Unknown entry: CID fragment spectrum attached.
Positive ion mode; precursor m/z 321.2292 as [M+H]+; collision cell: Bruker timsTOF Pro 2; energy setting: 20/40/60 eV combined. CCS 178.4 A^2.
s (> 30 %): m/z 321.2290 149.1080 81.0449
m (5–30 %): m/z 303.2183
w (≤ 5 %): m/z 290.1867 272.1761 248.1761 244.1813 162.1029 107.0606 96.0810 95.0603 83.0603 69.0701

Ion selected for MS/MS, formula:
C17H29N4O2+
What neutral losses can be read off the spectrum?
H2O (water) to 303.2183
Molecular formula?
C17H28N4O2
Structure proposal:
CNC(=O)CC1(O)CCCN(Cc2ccn(C3CCCC3)n2)C1
